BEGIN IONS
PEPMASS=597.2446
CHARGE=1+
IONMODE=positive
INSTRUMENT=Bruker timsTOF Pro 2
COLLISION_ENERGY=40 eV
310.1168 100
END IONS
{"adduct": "[2M+Na]+", "formula": "C15H17N3O3", "fragments": "310.1168 C15H17N3NaO3+"}
